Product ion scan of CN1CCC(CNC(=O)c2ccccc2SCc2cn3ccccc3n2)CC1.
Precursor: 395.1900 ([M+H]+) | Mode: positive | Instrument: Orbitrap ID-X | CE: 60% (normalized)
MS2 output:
{131.060, 100} [C8H7N2+], {112.112, 11} [C7H14N+], {105.044, 10}, {132.068, 4} [C8H8N2+]
